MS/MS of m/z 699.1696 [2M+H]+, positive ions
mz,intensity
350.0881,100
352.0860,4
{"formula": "C17H19NO3S2", "fragments": "350.0881 C17H20NO3S2+", "instrument": "Bruker timsTOF Pro 2", "collision_energy": "20 eV", "ccs": "247.1"}
